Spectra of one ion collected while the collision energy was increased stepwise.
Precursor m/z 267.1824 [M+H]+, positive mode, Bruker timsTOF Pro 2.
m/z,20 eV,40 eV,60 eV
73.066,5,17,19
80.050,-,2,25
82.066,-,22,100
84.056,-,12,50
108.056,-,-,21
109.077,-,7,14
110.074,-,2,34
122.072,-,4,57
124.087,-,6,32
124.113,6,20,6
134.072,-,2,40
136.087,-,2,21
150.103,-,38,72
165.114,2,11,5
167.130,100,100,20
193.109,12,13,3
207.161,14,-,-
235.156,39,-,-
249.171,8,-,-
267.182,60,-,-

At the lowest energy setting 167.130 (C8H15N4+) is the base peak; at the highest, 82.066 (C5H8N+) is.
1. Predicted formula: C13H22N4O2
2. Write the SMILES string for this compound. CCC(OC)C(=O)N1CCC(c2nncn2C)CC1
